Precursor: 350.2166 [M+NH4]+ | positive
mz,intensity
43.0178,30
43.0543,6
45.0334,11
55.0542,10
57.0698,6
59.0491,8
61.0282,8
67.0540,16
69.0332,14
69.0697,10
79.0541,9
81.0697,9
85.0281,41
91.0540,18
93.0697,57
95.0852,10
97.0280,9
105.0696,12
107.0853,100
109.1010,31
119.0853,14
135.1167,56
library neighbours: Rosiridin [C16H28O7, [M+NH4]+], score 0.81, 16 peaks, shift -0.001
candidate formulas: C10H21FN10O2 (-1.6 ppm), C16H28O7 (-2.2 ppm), C11H25N8O2P (-3.1 ppm), C13H28F3N2O2P (-3.8 ppm); 15 CHNOPSFCl formulas within 5 ppm
formula: C16H28O7
fragments: 135.1167 C10H15+, 109.1010 C8H13+, 107.0853 C8H11+, 93.0697 C7H9+, 91.0540 C7H7+, 85.0281 C4H5O2+, 67.0540 C5H7+, 43.0178 C2H3O+
groups: alcohol, glycoside
smiles: CC(C)C1=CCC(C)(O)C(OC2OC(CO)C(O)C(O)C2O)C1
instrument: Orbitrap ID-X
collision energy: NCE 60%
